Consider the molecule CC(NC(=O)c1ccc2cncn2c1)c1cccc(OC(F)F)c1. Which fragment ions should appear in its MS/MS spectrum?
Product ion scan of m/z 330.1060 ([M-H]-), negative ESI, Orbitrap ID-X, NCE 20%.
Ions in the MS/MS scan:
41.9980  4.2
117.0453  11.7
162.0552  7.0
184.0574  2.4
212.0523  9.8
287.0992  2.2
310.1000  4.7
315.0830  3.5
330.1058  100.0
